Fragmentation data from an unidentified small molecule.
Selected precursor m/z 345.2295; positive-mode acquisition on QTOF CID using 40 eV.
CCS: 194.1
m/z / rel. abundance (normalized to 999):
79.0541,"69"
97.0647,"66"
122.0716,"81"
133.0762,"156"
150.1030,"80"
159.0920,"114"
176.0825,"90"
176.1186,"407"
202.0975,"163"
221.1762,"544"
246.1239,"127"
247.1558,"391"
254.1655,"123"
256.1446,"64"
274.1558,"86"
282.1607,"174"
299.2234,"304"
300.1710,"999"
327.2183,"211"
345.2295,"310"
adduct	[M+H]+
neutral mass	344.2212
precursor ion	C19H29N4O2+
formula	C19H28N4O2
rdbe	8
groups	amide; tertiary amine; aniline nitrogen; pyridine; piperidine
smiles	C1CN(c2ccc(NC(=O)C3CC4CCC3O4)nc2)CCC1N(C)C
